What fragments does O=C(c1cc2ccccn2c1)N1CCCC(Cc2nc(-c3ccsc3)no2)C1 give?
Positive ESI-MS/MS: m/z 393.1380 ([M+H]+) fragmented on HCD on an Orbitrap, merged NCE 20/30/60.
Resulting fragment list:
strong (>30%): 144.0440 [C9H6NO+]
medium (5-30%): 116.0491 [C8H6N+] 134.0597 [C8H8NO+] 393.1383 [C21H21N4O2S+]
